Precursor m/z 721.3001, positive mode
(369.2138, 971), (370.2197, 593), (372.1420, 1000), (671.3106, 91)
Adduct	[2M+Na]+
Formula	C19H19N5O2
Instrument	Bruker timsTOF Pro 2
Collision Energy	60 eV
Ccs	262.7
